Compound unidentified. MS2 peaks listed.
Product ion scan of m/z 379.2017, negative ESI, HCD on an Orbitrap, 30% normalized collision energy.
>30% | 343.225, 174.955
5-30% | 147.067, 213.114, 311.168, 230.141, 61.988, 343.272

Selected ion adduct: [M+Cl]-. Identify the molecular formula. C18H28N6O. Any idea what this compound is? 2-(diethylamino)-N-{[3-({6-methyl-5H-pyrrolo[3,2-d]pyrimidin-4-yl}amino)cyclobutyl]methyl}acetamide. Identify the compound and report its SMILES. CCN(CC)CC(=O)NCC1CC(Nc2ncnc3cc(C)[nH]c23)C1.
